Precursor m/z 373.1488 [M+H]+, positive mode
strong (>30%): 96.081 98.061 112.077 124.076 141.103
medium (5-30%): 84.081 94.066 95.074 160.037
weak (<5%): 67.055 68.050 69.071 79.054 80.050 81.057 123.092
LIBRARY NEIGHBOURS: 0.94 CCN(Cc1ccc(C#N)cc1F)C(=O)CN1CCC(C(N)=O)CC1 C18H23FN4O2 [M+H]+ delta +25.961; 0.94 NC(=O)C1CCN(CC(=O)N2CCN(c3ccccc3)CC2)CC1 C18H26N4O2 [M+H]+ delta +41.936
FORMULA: C16H19F3N4O3
FRAGMENTS: 141.103 C7H13N2O+; 98.061 C5H8NO+; 96.081 C6H10N+
RDBE: 8
NAME: 1-[({[(2,3,4-trifluorophenyl)carbamoyl]methyl}carbamoyl)methyl]piperidine-4-carboxamide
SMILES: NC(=O)C1CCN(CC(=O)NCC(=O)Nc2ccc(F)c(F)c2F)CC1
INSTRUMENT: Bruker timsTOF Pro 2
COLLISION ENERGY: 60 eV
CCS: 191.8
